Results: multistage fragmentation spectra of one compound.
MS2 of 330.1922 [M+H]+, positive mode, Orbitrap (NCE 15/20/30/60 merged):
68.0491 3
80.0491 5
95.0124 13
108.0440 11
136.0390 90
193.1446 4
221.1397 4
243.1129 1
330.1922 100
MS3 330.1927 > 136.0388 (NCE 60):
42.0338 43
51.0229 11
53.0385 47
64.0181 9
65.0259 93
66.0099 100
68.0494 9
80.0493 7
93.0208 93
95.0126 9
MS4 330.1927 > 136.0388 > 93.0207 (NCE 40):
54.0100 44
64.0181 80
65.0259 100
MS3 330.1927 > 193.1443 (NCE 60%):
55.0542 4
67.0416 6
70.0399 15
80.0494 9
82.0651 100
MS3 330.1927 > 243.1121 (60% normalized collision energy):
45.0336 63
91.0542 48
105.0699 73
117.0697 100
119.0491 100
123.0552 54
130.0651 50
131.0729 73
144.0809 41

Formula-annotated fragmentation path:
C17H24N5O2+ -(C10H18N4)-> C7H6NO2+ -(C2H3O)-> C5H3NO+
C17H24N5O2+ -(C7H7NO2)-> C10H17N4+
What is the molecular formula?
C17H23N5O2
Name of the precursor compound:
2-METHOXY-5-[4-(4-PROPYL-4H-1,2,4-TRIAZOL-3-YL)PIPERIDINE-1-CARBONYL]PYRIDINE
Assigned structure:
CCCn1cnnc1C1CCN(C(=O)c2ccc(OC)nc2)CC1
